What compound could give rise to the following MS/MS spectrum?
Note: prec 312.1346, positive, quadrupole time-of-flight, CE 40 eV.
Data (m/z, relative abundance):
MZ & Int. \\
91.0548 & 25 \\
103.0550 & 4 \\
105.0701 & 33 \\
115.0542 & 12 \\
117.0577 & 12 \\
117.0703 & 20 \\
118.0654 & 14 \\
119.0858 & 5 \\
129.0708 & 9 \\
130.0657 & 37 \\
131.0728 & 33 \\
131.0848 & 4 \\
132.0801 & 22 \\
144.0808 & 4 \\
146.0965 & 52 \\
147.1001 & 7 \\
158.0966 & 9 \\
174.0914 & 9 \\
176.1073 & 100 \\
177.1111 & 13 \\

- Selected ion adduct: [M+H]+
- Chemical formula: C17H17N3O3
- Molecular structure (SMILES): c1ccc(C2CN(Cc3nc(-c4ccoc4)no3)CCO2)cc1
- Compound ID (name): 4-{[3-(furan-3-yl)-1,2,4-oxadiazol-5-yl]methyl}-2-phenylmorpholine
